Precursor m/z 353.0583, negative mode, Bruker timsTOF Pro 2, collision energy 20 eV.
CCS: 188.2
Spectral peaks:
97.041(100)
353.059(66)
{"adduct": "[M-H]-", "neutral_mass": "354.0650", "formula": "C15H16Cl2N4O2", "fragments": "97.041 C4H5N2O-", "smiles": "O=C(Nc1cc(C)no1)NC1CCN(c2ccc(Cl)cc2Cl)C1"}
